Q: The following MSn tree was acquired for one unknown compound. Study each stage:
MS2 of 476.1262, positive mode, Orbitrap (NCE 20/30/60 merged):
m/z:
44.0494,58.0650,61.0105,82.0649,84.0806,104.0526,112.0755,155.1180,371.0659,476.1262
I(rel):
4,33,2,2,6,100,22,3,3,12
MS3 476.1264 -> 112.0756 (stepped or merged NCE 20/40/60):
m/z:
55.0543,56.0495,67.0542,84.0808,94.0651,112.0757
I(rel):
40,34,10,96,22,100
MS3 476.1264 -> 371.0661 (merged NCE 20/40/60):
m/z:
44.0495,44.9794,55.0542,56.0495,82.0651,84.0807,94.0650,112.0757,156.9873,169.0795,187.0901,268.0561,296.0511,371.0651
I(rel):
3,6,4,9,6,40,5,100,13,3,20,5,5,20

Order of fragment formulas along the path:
C20H31ClN3O2S3+ -(C14H21ClN2OS3)-> C6H10NO+
C20H31ClN3O2S3+ -(C4H11NS)-> C16H20ClN2O2S2+
What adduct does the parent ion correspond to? [M+H]+
Which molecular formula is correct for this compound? C20H30ClN3O2S3
Candidate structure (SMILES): CN(C)CCSSCCNC(=O)C1CCN(C(=O)CSc2ccc(Cl)cc2)CC1
Compound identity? 6H05
